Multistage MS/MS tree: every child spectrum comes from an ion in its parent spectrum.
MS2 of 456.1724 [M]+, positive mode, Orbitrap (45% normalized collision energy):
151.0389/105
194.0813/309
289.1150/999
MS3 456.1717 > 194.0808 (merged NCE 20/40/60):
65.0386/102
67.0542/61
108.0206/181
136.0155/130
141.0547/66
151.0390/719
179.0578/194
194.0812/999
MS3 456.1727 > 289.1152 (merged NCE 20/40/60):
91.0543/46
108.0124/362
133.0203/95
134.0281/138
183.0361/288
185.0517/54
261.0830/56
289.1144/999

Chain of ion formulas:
C28H27NO3P+ -(C18H15P)-> C10H12NO3+
C28H27NO3P+ -(C8H9NO3)-> C20H18P+
Question: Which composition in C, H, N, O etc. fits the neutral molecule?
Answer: C28H27NO3P+
Question: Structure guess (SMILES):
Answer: COc1cc(C(=O)NCC[P+](c2ccccc2)(c2ccccc2)c2ccccc2)ccc1O
